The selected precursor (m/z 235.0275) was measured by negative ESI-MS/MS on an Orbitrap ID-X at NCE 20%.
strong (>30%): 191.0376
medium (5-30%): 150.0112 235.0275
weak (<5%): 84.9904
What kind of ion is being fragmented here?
[M-H]-
Suggest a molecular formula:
C11H9ClN2O2
MS2 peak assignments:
191.0376 C10H8ClN2-
Which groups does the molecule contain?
carboxylic acid; benzene ring; pyrazole; aryl chloride
Any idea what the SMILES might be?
Cc1nn(-c2ccc(Cl)cc2)cc1C(=O)O
